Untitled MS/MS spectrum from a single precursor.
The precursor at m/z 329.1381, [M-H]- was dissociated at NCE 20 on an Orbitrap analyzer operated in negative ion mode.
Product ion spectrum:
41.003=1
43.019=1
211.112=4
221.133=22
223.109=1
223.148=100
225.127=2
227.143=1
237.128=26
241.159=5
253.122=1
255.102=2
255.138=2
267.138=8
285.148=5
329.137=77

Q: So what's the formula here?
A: C19H22O5
Q: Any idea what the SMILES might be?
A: C=C1CC23CC1CCC2C12C=CC(O)C(C)(C(=O)O1)C2C3C(=O)O
Q: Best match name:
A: Gibberellin A7
